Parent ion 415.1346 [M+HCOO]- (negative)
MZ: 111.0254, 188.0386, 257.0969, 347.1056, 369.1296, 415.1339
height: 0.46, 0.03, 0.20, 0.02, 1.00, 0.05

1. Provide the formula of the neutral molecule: C17H23FN2O4S
2. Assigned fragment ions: 369.1296 C17H22FN2O4S-; 257.0969 C11H17N2O3S-; 111.0254 C6H4FO-
3. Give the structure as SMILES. CS(=O)(=O)CC1(CNC(=O)N2CCC(Oc3cccc(F)c3)C2)CC1
4. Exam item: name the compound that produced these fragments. 3-(3-fluorophenoxy)-N-{[1-(methanesulfonylmethyl)cyclopropyl]methyl}pyrrolidine-1-carboxamide
5. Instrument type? Bruker timsTOF Pro 2
6. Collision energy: 20 eV
7. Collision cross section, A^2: 197.0
